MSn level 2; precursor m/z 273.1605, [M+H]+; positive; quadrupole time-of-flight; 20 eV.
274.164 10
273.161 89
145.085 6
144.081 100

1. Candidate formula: C16H20N2O2
2. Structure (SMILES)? c1(C)cc2ccccc2n1CC(=O)N1CCOC(C)C1
